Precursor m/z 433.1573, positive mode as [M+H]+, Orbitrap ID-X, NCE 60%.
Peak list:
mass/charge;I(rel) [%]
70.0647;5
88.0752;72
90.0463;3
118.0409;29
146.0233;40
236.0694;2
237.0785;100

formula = C25H24N2O3S
smiles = c1cc(C(=O)Nc2ccccc2C(=O)N2CCOCC2)ccc1CSc1ccccc1
